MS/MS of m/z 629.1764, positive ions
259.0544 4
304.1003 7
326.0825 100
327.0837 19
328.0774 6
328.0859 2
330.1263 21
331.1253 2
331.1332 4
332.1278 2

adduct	[2M+Na]+
formula	C16H17NO3S
fragments	326.0825 C16H17NNaO3S+
smiles	O=C(c1cccc(OCc2cccs2)c1)N1CCC(O)C1
instrument	Bruker timsTOF Pro 2
collision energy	40 eV
ccs	241.8
